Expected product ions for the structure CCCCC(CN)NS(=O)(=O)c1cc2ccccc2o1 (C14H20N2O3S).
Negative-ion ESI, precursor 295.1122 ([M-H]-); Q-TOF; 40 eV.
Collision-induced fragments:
63.9627 32
64.9700 31
107.0482 36
117.0349 999
119.0504 142
131.0383 609
CCS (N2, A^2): 167.8
